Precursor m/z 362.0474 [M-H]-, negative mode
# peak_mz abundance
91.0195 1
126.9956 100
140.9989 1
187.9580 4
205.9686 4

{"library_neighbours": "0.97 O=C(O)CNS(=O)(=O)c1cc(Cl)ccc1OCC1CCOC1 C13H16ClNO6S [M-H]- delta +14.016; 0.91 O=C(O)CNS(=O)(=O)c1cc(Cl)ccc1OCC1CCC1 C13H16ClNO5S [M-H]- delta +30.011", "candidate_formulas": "C14H18ClNO6S (+0.9 ppm), C8H17Cl2FN7O2P (+1.2 ppm), C13H15F2N3O3S2 (+6.6 ppm); 130 CHNOPSFCl formulas within 10 ppm", "formula": "C14H18ClNO6S", "fragments": "205.9686 C6H5ClNO3S-; 187.9580 C6H3ClNO2S-; 126.9956 C6H4ClO-", "smiles": "O=C(O)CNS(=O)(=O)c1cc(Cl)ccc1OCC1CCCCO1", "name": "2-{5-chloro-2-[(oxan-2-yl)methoxy]benzenesulfonamido}acetic acid", "instrument": "Bruker timsTOF Pro 2", "collision_energy": "60 eV", "ccs": "179.6"}
